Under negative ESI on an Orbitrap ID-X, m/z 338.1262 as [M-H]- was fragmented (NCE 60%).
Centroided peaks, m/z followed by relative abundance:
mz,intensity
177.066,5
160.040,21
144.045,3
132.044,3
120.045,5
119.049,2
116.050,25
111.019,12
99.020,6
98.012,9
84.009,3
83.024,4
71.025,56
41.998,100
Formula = C17H17N5O3
Smiles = Cn1cccc1-c1noc(CNC(=O)CNC(=O)c2ccccc2)n1
